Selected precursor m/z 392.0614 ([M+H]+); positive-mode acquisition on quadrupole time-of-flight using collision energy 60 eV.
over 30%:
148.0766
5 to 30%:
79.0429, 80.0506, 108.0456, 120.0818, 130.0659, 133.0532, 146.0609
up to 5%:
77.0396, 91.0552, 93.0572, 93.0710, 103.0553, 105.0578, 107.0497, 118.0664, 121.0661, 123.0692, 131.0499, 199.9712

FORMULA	C17H18BrN3O3
SMILES	COc1ccc(NC(=O)NC2CCOC2c2ccncc2)c(Br)c1
